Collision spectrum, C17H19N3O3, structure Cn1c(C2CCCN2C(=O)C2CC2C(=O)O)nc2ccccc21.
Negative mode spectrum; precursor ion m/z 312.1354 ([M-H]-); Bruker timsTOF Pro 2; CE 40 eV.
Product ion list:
83.0508:27[C5H7O-] 102.0354:12[C7H4N-] 110.0615:41[C6H8NO-] 117.0455:43[C7H5N2-] 131.0615:100[C8H7N2-] 155.0612:10[C10H7N2-] 156.0692:16[C10H8N2-] 169.0771:9[C11H9N2-] 171.0930:21[C11H11N2-] 184.0877:34[C11H10N3-] 186.1039:12[C11H12N3-] 197.0722:10[C12H9N2O-] 198.0692:9[C11H8N3O-] 198.1037:8[C12H12N3-] 199.0875:12[C12H11N2O-] 240.1148:66[C14H14N3O-]
CCS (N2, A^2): 178.5
